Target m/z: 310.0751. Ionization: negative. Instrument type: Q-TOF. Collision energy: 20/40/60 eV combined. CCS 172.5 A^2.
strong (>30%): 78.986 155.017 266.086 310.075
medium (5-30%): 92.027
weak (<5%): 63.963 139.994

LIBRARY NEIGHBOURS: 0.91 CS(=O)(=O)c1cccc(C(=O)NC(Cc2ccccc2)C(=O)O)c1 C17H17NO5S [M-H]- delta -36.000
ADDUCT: [M-H]-
NEUTRAL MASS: 311.0827
CANDIDATE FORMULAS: C14H17NO5S (-1.2 ppm), C15H18FNOS2 (+3.2 ppm), C15H19ClNO2P (-5.8 ppm), C6H17F3N5O2PS (+10.0 ppm); 53 CHNOPSFCl formulas within 10 ppm
FORMULA: C14H17NO5S
NEUTRAL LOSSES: CO2 (carbon dioxide) to 266.086
SMILES: CS(=O)(=O)c1cccc(C(=O)N2CCCC(C(=O)O)C2)c1
NAME: 1-(3-methanesulfonylbenzoyl)piperidine-3-carboxylic acid
